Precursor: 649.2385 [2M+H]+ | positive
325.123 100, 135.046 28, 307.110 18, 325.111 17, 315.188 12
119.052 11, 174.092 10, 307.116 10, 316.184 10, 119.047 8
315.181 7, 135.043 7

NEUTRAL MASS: 324.1144
FORMULA: C15H20N2O4S
FRAGMENTS: 174.092 C11H12NO+; 135.043 C8H7O2+; 119.047 C8H7O+
SMILES: O=C(c1cccc(CO)c1)N1CCC(S(=O)(=O)NC2CC2)C1
NAME: N-cyclopropyl-1-[3-(hydroxymethyl)benzoyl]pyrrolidine-3-sulfonamide
INSTRUMENT: Bruker timsTOF Pro 2
COLLISION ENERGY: 40 eV
CCS: 243.0
